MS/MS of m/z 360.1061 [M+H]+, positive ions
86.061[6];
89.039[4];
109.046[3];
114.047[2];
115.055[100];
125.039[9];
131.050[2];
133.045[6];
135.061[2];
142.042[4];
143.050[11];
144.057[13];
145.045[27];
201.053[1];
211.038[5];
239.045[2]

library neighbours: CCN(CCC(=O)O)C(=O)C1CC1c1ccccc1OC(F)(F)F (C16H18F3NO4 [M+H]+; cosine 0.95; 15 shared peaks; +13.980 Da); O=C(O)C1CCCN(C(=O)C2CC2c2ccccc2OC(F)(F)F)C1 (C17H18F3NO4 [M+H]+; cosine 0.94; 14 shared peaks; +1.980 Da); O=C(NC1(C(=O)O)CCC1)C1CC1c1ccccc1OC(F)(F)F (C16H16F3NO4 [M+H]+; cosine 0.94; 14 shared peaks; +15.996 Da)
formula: C16H16F3NO5
fragments: 211.038 C11H6F3O+, 145.045 C7H7F2O+, 144.057 C10H8O+, 125.039 C7H6FO+, 86.061 C4H8NO+
groups: carboxylic acid, amide, benzene ring, morpholine, trifluoromethyl
smiles: O=C(O)C1COCCN1C(=O)C1CC1c1ccccc1OC(F)(F)F
instrument: Bruker timsTOF Pro 2
collision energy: 60 eV
ccs: 173.1
